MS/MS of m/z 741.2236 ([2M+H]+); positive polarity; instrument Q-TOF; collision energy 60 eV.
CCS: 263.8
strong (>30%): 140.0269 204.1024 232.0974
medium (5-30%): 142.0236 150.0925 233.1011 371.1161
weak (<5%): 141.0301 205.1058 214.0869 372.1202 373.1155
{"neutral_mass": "370.1084", "formula": "C20H19ClN2O3", "fragments": "371.1161 C20H20ClN2O3+; 232.0974 C13H14NO3+; 204.1024 C12H14NO2+; 150.0925 C9H12NO+; 140.0269 C7H7ClN+", "groups": "amide, lactam, phenol, benzene ring, aryl chloride", "smiles": "O=C(C1CC(=O)N(c2ccccc2Cl)C1)N1CCc2ccc(O)cc2C1"}
